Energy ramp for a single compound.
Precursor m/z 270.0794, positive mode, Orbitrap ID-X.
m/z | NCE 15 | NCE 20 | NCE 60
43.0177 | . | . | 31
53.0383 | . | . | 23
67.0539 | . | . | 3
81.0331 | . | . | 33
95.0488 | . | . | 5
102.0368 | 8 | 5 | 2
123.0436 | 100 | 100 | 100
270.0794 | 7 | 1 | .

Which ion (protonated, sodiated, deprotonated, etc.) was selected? [M+H]+. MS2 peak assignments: 123.0436 C7H7O2+, 81.0331 C5H5O+, 53.0383 C4H5+, 43.0177 C2H3O+. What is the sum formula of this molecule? C12H15NO4S. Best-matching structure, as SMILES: Cc1cc(C(=O)NC2(C(=O)O)CCSC2)c(C)o1.
